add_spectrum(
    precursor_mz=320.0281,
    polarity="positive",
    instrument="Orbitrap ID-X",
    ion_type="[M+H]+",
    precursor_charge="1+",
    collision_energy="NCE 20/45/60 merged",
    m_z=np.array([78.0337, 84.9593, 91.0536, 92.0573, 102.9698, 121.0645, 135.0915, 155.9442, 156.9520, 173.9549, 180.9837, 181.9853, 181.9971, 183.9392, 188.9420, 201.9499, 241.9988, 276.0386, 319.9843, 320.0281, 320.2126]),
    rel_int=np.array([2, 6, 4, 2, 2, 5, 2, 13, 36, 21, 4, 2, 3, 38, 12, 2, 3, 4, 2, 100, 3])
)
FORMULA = C15H14BrNO2
SMILES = CCc1ccc(C)c(OC(=O)c2cncc(Br)c2)c1
